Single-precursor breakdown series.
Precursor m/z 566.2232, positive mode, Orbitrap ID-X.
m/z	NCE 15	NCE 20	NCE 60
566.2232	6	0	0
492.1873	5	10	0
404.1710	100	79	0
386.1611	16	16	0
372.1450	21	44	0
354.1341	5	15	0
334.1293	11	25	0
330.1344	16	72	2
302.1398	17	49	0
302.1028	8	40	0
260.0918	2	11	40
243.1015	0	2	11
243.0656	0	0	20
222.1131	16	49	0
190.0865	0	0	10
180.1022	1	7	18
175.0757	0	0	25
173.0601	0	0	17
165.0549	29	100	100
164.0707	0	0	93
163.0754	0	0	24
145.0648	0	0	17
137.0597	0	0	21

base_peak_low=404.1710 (C21H26NO7+); base_peak_high=165.0549 (C9H9O3+)
{"adduct": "[M+H]+", "fragments": "492.1873 C24H30NO10+, 404.1710 C21H26NO7+, 386.1611 C21H24NO6+, 372.1450 C20H22NO6+, 354.1341 C20H20NO5+, 334.1293 C17H20NO6+, 330.1344 C18H20NO5+, 302.1398 C17H20NO4+", "formula": "C27H35NO12", "np_class": "Alkaloids / Tyrosine alkaloids / Terpenoid tetrahydroisoquinoline alkaloids", "smiles": "O=C(OC)C1=COC(OC2OC(CO)C(O)C(O)C2O)C(C=C)C1CC1c2cc(O)c(O)cc2CCN1C(C)=O", "name": "Ipecoside"}
